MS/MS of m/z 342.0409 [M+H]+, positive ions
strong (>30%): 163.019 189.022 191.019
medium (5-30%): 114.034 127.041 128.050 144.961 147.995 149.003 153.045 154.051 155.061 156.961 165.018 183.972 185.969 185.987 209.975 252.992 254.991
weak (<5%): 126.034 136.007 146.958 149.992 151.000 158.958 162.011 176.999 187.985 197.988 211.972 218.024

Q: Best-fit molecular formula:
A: C14H13Cl2N3O3
Q: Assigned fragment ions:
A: 252.992 C11H7Cl2N2O+, 189.022 C10H6ClN2+, 155.061 C10H7N2+
Q: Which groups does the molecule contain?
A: ester; amide; benzene ring; pyrazole; aryl chloride
Q: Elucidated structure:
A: Cc1cc(C(=O)OC(C)C(N)=O)nn1-c1ccc(Cl)cc1Cl
Q: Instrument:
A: Bruker timsTOF Pro 2
Q: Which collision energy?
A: 60 eV
Q: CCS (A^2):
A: 173.4
